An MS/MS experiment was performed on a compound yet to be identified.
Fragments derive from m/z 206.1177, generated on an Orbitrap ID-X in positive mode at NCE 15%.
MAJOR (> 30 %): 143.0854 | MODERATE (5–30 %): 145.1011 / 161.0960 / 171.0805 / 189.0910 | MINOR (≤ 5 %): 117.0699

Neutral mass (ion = [M+H]+): 206.1177 - 1.0073 = 205.1104 Da.
Considering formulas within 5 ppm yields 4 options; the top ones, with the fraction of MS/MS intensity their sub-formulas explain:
C12H15NO2 +0.7 ppm, 95%
C5H15N7S -2.6 ppm, 0%
C7H16ClN5 +4.9 ppm, 0%
Alternative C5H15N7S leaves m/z 143.0854 unexplained; C12H15NO2 annotates it as C11H11+.
Taking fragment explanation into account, C12H15NO2 ranks highest (+0.7 ppm; RDBE 6).
MS2 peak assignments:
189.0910 C12H13O2+, loss of ammonia (H3N)
171.0805 C12H11O+, loss of H5NO
161.0960 C11H13O+, loss of CH3NO
145.1011 C11H13+, loss of CH3NO2
143.0854 C11H11+, loss of CH5NO2
Structural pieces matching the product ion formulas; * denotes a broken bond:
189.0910 *C1(C(=O)O)CCCCc2ccccc21
171.0805 *C(=O)C1(*)CCCCc2ccccc21
145.1011 *C1(*)CCCCc2ccccc21
143.0854 *C1(*)CCCCc2ccccc21
All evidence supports C12H15NO2 with the connectivity NC1(C(=O)O)CCCCc2ccccc21.
Molecule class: Organic acids and derivatives / Carboxylic acids and derivatives
